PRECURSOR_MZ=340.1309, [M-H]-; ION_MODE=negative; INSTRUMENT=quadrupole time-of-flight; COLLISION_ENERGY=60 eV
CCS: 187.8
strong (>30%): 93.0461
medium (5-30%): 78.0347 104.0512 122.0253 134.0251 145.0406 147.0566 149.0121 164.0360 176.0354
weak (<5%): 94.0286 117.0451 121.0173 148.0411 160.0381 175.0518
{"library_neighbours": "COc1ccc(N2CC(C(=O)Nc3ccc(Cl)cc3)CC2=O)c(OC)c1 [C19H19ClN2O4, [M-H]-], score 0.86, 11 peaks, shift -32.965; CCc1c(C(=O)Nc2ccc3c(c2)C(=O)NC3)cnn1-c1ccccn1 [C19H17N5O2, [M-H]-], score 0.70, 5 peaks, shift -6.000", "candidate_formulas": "C18H19N3O4 (+1.8 ppm), C16H24NO5P (-3.0 ppm), C12H21F2N3O6 (-4.9 ppm); 55 CHNOPSFCl formulas within 10 ppm", "formula": "C18H19N3O4", "precursor_ion": "C18H18N3O4-", "fragments": "176.0354 C9H6NO3-; 164.0360 C8H6NO3-; 147.0566 C8H7N2O-; 145.0406 C8H5N2O-; 93.0461 C5H5N2-", "name": "1-(2,4-dimethoxyphenyl)-5-oxo-N-(pyridin-4-yl)pyrrolidine-3-carboxamide", "smiles": "c1cc(OC)cc(OC)c1N1CC(C(=O)Nc2ccncc2)CC1=O"}
